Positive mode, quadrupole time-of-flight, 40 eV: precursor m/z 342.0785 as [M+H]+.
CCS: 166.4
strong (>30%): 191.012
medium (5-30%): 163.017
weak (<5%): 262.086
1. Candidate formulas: C13H15F4NO3S (+1.0 ppm), C9H14F2N5O5P (+3.4 ppm), C10H17ClFN5O3S (-3.6 ppm), C10H13F6NO5 (+4.2 ppm), C11H17F2N3O3S2 (+9.6 ppm); 90 CHNOPSFCl formulas within 10 ppm
2. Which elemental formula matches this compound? C13H15F4NO3S
3. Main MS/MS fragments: 262.086 C12H12F4NO+; 191.012 C8H3F4O+; 163.017 C7H3F4+
4. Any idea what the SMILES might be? CCN(CCS(C)(=O)=O)C(=O)c1ccc(F)c(C(F)(F)F)c1
